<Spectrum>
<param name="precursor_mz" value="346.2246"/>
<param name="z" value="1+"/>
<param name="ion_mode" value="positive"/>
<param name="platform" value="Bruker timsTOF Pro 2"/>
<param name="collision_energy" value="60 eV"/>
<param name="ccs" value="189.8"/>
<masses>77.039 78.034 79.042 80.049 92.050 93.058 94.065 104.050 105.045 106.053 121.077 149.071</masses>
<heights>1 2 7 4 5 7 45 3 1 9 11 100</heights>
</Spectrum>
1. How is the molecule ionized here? [M+H]+
2. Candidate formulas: C13H30F3N5S (-0.2 ppm), C18H27N5O2 (+2.5 ppm), C17H31NO6 (+6.3 ppm), C15H31N5O2S (-7.3 ppm); 18 CHNOPSFCl formulas within 10 ppm
3. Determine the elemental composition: C18H27N5O2
4. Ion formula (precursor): C18H28N5O2+
5. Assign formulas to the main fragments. 149.071 C8H9N2O+, 121.077 C7H9N2+, 94.065 C6H8N+
6. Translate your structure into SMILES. CN(C)c1ccc(C(=O)N2CCC(N3CCCC3C(N)=O)CC2)cn1
